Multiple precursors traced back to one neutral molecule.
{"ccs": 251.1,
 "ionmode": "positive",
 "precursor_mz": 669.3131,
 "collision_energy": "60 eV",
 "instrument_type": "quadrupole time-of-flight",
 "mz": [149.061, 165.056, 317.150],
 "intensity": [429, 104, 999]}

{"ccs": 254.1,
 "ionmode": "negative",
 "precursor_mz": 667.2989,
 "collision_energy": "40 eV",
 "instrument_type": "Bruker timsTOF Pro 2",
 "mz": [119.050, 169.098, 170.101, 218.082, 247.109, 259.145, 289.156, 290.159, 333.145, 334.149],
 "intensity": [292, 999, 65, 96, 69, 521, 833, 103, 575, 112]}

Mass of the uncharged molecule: 334.1529 from 669.3131 as [2M+H]+, 334.1531 from 667.2989 as [2M-H]-.
FORMULA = C17H22N2O5
FRAGMENTS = from the [2M+H]+ precursor, 317.150 C17H21N2O4+, 165.056 C9H9O3+, 149.061 C9H9O2+
SMILES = COc1ccc(CNC(=O)C2CC(=O)N(C(C)C)C2)cc1C(=O)O
